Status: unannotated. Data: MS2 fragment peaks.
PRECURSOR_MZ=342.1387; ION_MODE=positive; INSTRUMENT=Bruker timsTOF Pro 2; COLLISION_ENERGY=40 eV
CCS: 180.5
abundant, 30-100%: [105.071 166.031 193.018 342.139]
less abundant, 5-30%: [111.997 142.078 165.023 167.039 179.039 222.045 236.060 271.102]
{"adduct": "[M+H]+", "neutral_mass": "341.1310", "precursor_ion": "C17H20N5OS+", "fragments": "236.060 C9H10N5OS+; 222.045 C8H8N5OS+; 193.018 C7H5N4OS+; 167.039 C6H7N4S+; 166.031 C8H8NOS+; 165.023 C6H5N4S+; 105.071 C8H9+", "formula": "C17H19N5OS", "rdbe": "11", "groups": "amide; benzene ring; thiazole", "name": "N-ethyl-4-methyl-N-[(3-methylphenyl)methyl]-2-(4H-1,2,4-triazol-3-yl)-1,3-thiazole-5-carboxamide", "smiles": "CCN(Cc1cccc(C)c1)C(=O)c1sc(-c2nnc[nH]2)nc1C"}
